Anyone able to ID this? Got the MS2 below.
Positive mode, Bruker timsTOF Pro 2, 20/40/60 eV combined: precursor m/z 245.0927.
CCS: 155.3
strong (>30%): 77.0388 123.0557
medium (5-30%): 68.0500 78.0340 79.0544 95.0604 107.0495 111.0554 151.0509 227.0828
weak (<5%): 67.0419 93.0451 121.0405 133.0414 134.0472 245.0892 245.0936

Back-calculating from [M+H]+, 245.0927 - 1.0073 yields a neutral mass of 244.0854 Da.
10 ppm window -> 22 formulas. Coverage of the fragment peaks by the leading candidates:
C5H14ClFN6O2 +1.4 ppm, 80%
C10H13FN2O4 -2.1 ppm, 100%
C13H12N2O3 +2.6 ppm, 100%
C8H13ClN6O +6.1 ppm, 99%
C7H13N6O2P +6.8 ppm, 100%
Tied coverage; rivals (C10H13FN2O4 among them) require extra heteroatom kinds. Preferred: C13H12N2O3, +2.6 ppm, RDBE 9.
Taking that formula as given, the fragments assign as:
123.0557 C6H7N2O+, loss of C7H6O2
107.0495 C7H7O+, loss of C6H6N2O2
95.0604 C5H7N2+, loss of C8H6O3
78.0340 C5H4N+, loss of C8H9NO3
77.0388 C6H5+, loss of C7H8N2O3; phenyl
Substructures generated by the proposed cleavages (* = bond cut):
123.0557 *C(=O)Nc1cccnc1*
107.0495 *COc1ccccc1
95.0604 *Nc1cccnc1*
78.0340 *c1cccnc1*
In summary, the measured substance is O=C(COc1ccccc1)Nc1cccnc1O, of composition C13H12N2O3.
